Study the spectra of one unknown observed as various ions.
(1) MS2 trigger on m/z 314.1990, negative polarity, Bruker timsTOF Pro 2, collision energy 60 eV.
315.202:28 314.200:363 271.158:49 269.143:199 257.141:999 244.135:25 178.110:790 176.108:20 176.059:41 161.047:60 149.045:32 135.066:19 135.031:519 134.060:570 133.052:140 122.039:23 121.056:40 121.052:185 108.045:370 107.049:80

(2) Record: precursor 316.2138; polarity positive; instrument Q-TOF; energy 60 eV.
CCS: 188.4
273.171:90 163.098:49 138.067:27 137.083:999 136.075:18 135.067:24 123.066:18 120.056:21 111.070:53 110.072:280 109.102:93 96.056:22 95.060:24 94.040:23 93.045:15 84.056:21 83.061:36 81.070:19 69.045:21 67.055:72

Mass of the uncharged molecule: 315.2063 from 314.1990 as [M-H]-, 315.2065 from 316.2138 as [M+H]+.
{"formula": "C17H25N5O", "fragments": "from the [M+H]+ precursor, 273.171 C15H21N4O+; 163.098 C8H11N4+; 137.083 C6H9N4+; 109.102 C8H13+; 67.055 C5H7+", "smiles": "C1CC2CCC1CC2C(=O)Nc1cnc(N2CCNCC2)nc1"}
